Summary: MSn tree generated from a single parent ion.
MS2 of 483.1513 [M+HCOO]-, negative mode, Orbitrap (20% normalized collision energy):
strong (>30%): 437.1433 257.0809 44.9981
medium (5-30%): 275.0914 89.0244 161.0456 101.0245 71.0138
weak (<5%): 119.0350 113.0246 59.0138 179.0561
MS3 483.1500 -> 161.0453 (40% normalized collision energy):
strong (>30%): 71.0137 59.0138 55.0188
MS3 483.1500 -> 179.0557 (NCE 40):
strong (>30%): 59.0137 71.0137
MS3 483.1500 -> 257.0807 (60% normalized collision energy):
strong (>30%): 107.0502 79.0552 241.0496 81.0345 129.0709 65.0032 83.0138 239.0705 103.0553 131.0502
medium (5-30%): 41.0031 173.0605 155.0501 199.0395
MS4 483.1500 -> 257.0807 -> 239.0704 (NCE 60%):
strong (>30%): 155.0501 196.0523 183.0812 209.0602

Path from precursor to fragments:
C22H27O12- -(C16H18O7)-> C6H9O5-
C22H27O12- -(C16H16O6)-> C6H11O6-
C22H27O12- -(C7H14O8)-> C15H13O4- -(H2O)-> C15H11O3-
Formula	C21H26O10
Class	Benzopyrans / 1-benzopyrans
Np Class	Polyketides; Chromanes; Chromones
Smiles	Cc1cc(=O)c2c(O)c3c(cc2o1)OC(C(C)(C)OC1OC(CO)C(O)C(O)C1O)C3
Name	Monnieriside g
